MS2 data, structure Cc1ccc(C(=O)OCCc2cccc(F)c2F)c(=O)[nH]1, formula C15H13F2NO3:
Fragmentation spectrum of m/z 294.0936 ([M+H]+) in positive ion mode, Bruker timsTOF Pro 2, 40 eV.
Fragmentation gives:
#Mass|I(rel)|label
80.0500|6|C5H6N+
91.0547|3|C7H7+
101.0389|12|C8H5+
108.0449|16|C6H6NO+
115.0359|2|C6H5F2+
121.0454|9|
136.0399|100|
141.0517|24|C8H7F2+
